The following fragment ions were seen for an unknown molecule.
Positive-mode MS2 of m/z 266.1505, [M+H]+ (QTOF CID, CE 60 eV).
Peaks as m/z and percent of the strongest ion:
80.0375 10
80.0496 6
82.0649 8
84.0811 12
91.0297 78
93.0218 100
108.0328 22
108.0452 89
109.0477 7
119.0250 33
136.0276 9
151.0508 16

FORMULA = C13H19N3O3
GROUPS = methoxy, urea, pyridine, piperidine
SMILES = COc1cccc(NC(=O)N2CCC(OC)CC2)n1
